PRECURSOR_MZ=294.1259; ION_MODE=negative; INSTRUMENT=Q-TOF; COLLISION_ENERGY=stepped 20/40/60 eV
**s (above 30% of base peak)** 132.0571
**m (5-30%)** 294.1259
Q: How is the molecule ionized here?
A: [M-H]-
Q: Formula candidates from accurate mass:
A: C16H22ClNO2 (-2.5 ppm), C17H17N3O2 (+3.7 ppm), C9H18F5N3O2 (+4.3 ppm), C13H23ClFNO3 (-6.3 ppm); 23 CHNOPSFCl formulas within 10 ppm
Q: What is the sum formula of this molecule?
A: C17H17N3O2
Q: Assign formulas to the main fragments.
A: 132.0571 C7H6N3-
Q: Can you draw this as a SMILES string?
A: COc1ccccc1CCC(=O)Nc1nc2ccccc2[nH]1
